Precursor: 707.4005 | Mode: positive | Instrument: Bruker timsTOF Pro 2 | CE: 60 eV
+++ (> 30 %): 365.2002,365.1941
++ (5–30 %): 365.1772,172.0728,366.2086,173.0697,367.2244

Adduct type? [2M+Na]+. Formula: C19H26N4O2. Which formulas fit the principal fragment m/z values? 365.1941 C19H26N4NaO2+; 173.0697 C8H10N2NaO+; 172.0728 C9H11NNaO+. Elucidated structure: CCc1c(NC(=O)NC2c3ccccc3CC2O)cnn1CC(C)C. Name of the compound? 3-[5-ethyl-1-(2-methylpropyl)-1H-pyrazol-4-yl]-1-(2-hydroxy-2,3-dihydro-1H-inden-1-yl)urea.
